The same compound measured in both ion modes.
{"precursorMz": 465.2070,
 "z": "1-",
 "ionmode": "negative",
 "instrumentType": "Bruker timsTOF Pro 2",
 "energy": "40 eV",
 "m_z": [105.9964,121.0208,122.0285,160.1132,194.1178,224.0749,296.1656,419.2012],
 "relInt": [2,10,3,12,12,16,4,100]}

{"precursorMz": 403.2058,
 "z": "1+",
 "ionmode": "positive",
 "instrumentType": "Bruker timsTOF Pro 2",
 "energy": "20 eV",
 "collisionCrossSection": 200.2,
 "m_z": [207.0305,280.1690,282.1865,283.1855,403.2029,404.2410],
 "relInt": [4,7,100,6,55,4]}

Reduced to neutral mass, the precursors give 420.2088 from 465.2070 as [M+HCOO]-, 420.2091 from 403.2058 as [M+H-H2O]+.
Formula: C22H32N2O4S
Fragments: from the [M+HCOO]- precursor, 419.2012 C22H31N2O4S-, 224.0749 C11H14NO2S-, 194.1178 C11H16NO2-, 160.1132 C11H14N-, 121.0208 C3H7NO2S-
Smiles: CC(C)NS(=O)(=O)Cc1ccc(CNC(=O)C23CC4CC(CC(O)(C4)C2)C3)cc1
